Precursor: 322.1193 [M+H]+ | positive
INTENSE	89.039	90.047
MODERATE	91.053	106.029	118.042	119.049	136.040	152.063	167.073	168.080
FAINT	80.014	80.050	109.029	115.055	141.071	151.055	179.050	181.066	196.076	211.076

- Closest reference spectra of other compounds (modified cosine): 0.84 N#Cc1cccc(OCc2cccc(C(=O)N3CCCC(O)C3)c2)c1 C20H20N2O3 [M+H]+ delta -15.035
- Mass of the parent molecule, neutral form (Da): 321.1113
- From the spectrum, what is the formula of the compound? C18H15N3O3
- Product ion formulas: 136.040 C7H6NO2+; 90.047 C7H6+; 89.039 C7H5+
- Inferred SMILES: O=C(Nc1ccc2c(c1)OCO2)c1ccc(Cn2ccnc2)cc1
- Name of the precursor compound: N-(1,3-dioxaindan-5-yl)-4-[(1H-imidazol-1-yl)methyl]benzamide
- MS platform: Bruker timsTOF Pro 2
- CE: 60 eV
- CCS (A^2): 188.8
